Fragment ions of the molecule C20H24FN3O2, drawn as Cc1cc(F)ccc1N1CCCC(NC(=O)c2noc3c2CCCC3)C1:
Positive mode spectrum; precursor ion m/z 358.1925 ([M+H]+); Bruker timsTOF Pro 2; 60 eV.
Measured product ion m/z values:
mz: [109.0453, 135.0487, 136.0563, 148.0560, 149.0639, 150.0649, 164.0876, 192.1188]
intensity: [0.46, 0.23, 1.00, 0.22, 0.33, 0.30, 0.39, 0.49]
